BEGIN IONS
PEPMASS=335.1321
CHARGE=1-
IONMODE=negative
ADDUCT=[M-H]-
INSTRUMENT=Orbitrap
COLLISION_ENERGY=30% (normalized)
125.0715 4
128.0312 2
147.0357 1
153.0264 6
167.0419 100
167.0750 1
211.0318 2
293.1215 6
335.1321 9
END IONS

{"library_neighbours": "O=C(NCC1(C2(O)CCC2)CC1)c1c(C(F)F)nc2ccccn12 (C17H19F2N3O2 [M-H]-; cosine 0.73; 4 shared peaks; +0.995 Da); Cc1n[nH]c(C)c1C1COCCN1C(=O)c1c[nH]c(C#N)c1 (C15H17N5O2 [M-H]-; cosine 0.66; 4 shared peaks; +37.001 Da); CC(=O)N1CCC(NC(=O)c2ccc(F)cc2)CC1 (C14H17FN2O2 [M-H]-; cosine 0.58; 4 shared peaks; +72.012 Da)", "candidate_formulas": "C16H26F2OS2 (+0.2 ppm), C16H18F2N4O2 (-1.2 ppm), C13H25ClN4O2S (+2.1 ppm), C15H22F2O6 (+2.8 ppm), C9H15F3N10O (+3.4 ppm); 30 CHNOPSFCl formulas within 5 ppm", "formula": "C16H18F2N4O2", "fragments": "293.1215 C14H15F2N4O-, 167.0419 C8H5F2N2-, 153.0264 C7H3F2N2-, 125.0715 C6H9N2O-", "rdbe": "9", "smiles": "CC(=O)N1CCC(NC(=O)Cn2cnc3cc(F)c(F)cc32)CC1"}
